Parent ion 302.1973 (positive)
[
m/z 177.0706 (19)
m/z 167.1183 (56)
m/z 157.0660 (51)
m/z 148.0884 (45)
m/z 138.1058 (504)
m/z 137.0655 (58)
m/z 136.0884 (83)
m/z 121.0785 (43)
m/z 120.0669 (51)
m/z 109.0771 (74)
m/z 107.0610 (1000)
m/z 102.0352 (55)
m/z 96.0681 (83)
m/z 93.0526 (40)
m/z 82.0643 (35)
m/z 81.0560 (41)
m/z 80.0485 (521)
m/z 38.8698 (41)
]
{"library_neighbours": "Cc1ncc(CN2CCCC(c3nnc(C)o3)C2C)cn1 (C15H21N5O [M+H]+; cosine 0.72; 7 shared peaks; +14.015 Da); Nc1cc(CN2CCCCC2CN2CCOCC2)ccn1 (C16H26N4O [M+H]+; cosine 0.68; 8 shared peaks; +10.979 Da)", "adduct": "[M+H]+", "neutral_mass": "301.1903", "candidate_formulas": "C16H23N5O (-0.8 ppm), C8H25ClFN9 (-1.7 ppm), C10H25F2N5O3 (-8.4 ppm); 11 CHNOPSFCl formulas within 10 ppm", "formula": "C16H23N5O", "name": "5-{[(2S,3S)-3-(5-ethyl-1,3,4-oxadiazol-2-yl)-2-methylpiperidin-1-yl]methyl}-2-methylpyrimidine", "smiles": "CCc1nnc(C2CCCN(Cc3cnc(C)nc3)C2C)o1", "instrument": "Bruker timsTOF Pro 2", "collision_energy": "60 eV", "ccs": "195.6"}
